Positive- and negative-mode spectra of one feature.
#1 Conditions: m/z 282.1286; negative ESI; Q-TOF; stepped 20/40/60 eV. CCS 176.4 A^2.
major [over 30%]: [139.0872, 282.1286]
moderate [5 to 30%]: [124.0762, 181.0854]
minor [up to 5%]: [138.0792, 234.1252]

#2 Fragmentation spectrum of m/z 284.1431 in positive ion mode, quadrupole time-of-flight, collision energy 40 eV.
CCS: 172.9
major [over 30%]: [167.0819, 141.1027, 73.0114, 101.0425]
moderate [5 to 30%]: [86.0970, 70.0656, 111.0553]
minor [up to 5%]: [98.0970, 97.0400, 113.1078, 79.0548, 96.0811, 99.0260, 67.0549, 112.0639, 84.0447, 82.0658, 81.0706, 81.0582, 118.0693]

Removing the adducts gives 283.1359 from 282.1286 as [M-H]-, 283.1358 from 284.1431 as [M+H]+.
formula: C13H21N3O2S
fragments: from the [M+H]+ precursor, 167.0819 C8H11N2O2+, 141.1027 C7H13N2O+, 101.0425 C5H9S+, 73.0114 C3H5S+, 70.0656 C4H8N+
smiles: CSC1(CNC(=O)Nc2cc(C(C)(C)C)on2)CC1
name: 1-(5-tert-butyl-1,2-oxazol-3-yl)-3-{[1-(methylsulfanyl)cyclopropyl]methyl}urea
